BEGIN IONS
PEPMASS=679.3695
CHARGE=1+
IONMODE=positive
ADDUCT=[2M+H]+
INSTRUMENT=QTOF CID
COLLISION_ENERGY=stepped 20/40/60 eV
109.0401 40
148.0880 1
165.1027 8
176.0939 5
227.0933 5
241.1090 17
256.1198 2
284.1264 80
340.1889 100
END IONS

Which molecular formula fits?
C17H21N7O
What's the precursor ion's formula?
C34H43N14O2+
Structure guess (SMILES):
Cc1cc(C(=O)Nc2cccc(-c3nnnn3C)c2)nn1C(C)(C)C
Which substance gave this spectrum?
1-tert-butyl-5-methyl-N-[3-(1-methyl-1H-1,2,3,4-tetrazol-5-yl)phenyl]-1H-pyrazole-3-carboxamide
